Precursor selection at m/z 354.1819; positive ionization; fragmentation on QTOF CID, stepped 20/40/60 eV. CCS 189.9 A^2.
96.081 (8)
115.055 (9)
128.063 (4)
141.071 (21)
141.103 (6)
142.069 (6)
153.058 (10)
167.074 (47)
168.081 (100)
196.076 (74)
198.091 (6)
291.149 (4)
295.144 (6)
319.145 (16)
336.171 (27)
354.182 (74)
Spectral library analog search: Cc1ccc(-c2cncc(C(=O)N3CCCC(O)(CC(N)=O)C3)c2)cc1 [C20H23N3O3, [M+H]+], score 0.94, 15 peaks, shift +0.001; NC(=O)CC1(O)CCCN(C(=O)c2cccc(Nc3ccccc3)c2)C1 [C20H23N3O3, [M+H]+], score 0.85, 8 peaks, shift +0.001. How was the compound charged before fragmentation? [M+H]+. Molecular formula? C20H23N3O3. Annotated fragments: 196.076 C13H10NO+; 168.081 C12H10N+; 167.074 C12H9N+. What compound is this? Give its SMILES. Cc1cccc(-c2cncc(C(=O)N3CCCC(O)(CC(N)=O)C3)c2)c1.
